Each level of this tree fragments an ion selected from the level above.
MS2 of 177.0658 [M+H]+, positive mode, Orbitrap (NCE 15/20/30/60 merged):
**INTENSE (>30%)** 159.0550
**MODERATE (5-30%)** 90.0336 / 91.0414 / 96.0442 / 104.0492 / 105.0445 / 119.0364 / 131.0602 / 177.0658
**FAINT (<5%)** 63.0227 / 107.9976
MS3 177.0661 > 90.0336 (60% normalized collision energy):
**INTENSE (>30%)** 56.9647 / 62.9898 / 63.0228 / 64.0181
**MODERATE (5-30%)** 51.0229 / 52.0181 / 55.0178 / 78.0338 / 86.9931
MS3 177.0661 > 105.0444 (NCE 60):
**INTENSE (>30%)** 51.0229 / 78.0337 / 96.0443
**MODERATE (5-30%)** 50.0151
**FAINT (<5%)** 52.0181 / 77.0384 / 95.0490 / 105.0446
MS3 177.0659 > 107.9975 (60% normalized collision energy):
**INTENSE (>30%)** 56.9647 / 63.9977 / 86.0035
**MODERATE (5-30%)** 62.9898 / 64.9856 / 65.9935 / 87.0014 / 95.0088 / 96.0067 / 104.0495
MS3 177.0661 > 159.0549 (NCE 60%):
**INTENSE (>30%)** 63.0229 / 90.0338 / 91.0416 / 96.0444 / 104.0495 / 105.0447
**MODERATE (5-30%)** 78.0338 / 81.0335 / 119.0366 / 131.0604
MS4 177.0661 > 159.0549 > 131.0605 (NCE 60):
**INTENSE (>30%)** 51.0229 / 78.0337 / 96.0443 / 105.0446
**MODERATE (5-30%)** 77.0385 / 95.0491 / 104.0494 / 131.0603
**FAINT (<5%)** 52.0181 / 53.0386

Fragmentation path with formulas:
C9H9N2O2+ -(H2O)-> C9H7N2O+ -(CO)-> C8H7N2+
Formula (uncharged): C9H8N2O2. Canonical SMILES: Cc1nc(C(=O)O)c2ccccn12.
